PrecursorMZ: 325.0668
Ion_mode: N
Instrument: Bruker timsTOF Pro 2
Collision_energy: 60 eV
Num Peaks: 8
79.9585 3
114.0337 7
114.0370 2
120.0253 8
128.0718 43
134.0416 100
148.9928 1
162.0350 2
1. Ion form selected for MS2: [M-H]-
2. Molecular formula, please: C14H15FN2O4S
3. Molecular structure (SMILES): N#Cc1cc(F)ccc1CS(=O)(=O)N1CCCCC1C(=O)O
